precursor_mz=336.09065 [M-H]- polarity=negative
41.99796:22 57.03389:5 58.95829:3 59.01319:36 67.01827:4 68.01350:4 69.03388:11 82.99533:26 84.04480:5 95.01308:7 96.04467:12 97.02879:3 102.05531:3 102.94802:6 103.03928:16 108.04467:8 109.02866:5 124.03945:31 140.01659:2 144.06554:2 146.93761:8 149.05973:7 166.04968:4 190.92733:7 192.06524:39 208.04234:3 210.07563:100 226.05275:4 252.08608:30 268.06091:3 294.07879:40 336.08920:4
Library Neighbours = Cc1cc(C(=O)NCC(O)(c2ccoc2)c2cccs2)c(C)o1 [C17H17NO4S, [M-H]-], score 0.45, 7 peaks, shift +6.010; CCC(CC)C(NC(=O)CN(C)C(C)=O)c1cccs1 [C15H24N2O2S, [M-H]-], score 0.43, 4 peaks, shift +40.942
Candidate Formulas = C11H17ClF5N3O (-0.3 ppm), C9H14ClF2N9O (+0.4 ppm), C16H19NO5S (-1.4 ppm), C9H22ClFN3O5P (+2.9 ppm), C11H22F3NO3S2 (-4.1 ppm); 36 CHNOPSFCl formulas within 5 ppm
Formula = C16H19NO5S
Fragments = 294.07879 C14H16NO4S-, 210.07563 C10H12NO4-, 192.06524 C10H10NO3-
Rdbe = 8
Smiles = CC(=O)OC(C)(C)C(=O)NCC(O)(c1ccco1)c1cccs1
Instrument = Orbitrap ID-X
Collision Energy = NCE 15/20/60 merged
